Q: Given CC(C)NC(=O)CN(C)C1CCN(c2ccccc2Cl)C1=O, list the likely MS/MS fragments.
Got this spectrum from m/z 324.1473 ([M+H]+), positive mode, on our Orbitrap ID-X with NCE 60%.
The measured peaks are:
57.0573: 4, 70.0651: 30,
72.0807: 100, 138.0105: 23,
140.0262: 10, 166.0419: 5,
194.0369: 4, 209.0843: 9
